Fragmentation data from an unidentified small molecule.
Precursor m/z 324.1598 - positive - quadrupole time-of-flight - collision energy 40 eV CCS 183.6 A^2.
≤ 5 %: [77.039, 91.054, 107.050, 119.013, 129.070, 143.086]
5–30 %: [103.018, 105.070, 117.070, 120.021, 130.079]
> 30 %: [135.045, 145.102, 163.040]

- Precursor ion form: [M+H]+
- Predicted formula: C20H21NO3
- Structure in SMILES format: COC(=O)c1ccc(C(=O)NC(c2ccc(C)cc2)C2CC2)cc1
